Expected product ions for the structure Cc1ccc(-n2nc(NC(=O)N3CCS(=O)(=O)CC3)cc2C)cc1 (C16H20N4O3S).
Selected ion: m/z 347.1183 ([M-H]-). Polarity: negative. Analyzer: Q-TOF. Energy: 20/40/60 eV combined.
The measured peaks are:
<masses>63.963 134.028 160.007 186.104 212.083 229.110 255.126 283.157 347.118</masses>
<heights>3 100 2 60 4 3 18 3 14</heights>
CCS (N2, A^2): 193.0
